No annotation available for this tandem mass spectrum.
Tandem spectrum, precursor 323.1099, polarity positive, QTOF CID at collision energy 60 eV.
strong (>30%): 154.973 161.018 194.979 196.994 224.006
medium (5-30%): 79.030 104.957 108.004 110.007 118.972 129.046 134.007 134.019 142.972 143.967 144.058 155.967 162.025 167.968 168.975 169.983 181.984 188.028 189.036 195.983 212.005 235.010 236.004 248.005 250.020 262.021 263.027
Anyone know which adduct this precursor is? [M+H]+
Give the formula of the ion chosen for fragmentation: C15H20ClN4S+
Fragment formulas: 224.006 C9H7ClN3S+, 194.979 C8H4ClN2S+, 161.018 C8H5N2S+
Which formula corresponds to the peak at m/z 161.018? C8H5N2S+
Chemical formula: C15H19ClN4S
Structural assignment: s1c(Cl)ccc1-c1ccc(N2CCC(N)C(CC)C2)nn1
